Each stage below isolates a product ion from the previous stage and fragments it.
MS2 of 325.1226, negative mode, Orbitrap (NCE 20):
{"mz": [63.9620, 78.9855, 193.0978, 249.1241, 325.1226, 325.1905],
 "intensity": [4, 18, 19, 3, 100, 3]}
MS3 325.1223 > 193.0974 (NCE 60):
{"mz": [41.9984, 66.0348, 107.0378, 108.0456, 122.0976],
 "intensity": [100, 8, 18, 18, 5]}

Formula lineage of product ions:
C15H21N2O4S- -(C5H8O2S)-> C10H13N2O2-
- Which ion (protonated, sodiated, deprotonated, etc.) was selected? [M-H]-
- Proposed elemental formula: C15H22N2O4S
- Can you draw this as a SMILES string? CC(C)Cc1cc(C(=O)NC2(C)CCS(=O)(=O)C2)cc(=O)[nH]1
